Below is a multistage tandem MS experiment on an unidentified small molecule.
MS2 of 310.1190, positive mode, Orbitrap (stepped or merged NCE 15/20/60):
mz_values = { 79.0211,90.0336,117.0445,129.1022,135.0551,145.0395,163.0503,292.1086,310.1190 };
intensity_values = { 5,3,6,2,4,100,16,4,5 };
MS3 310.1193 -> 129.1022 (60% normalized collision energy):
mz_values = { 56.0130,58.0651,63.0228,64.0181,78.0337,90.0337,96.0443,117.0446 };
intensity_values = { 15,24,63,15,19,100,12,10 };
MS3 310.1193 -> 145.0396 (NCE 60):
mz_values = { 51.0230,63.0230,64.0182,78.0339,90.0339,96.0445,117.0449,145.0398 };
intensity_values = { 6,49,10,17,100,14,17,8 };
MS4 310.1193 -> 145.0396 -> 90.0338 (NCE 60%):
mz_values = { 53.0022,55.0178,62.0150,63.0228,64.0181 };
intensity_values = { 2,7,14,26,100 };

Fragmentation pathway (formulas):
C17H16N3O3+ -(C9H11NO2)-> C8H5N2O+ -(C2HNO)-> C6H4N+
Question: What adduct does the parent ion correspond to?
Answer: [M+H]+
Question: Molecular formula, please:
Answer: C17H15N3O3
Question: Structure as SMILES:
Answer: n1cc(C(=O)NCC(C(=O)O)c2ccccc2)c2ccccn12
